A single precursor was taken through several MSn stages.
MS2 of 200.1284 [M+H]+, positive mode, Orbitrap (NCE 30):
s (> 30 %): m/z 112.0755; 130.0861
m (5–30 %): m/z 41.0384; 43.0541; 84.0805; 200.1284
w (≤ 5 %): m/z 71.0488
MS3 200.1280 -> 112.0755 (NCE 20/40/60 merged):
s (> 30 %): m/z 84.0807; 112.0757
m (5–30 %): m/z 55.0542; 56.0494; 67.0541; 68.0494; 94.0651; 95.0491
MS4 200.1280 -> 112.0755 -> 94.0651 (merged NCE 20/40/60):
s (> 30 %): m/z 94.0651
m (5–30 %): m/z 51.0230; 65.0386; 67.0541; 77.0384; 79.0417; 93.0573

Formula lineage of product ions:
C10H18NO3+ -(C4H8O2)-> C6H10NO+ -(H2O)-> C6H8N+
{"formula": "C10H17NO3", "smiles": "CC(C)C(=O)N1CCC(C(=O)O)CC1"}
